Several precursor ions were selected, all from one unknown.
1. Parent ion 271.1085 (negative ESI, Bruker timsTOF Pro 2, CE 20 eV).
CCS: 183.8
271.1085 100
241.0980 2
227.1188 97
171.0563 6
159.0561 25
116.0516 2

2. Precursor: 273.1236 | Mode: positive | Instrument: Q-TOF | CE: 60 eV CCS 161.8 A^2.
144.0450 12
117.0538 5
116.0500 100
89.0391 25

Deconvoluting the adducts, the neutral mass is 272.1158 from 271.1085 as [M-H]-; 272.1163 from 273.1236 as [M+H]+.
1. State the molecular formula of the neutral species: C15H16N2O3
2. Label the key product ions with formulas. from the [M+H]+ precursor, 144.0450 C9H6NO+, 116.0500 C8H6N+
3. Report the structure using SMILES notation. CC1(C(=O)O)CCN(C(=O)c2ccc3[nH]ccc3c2)C1
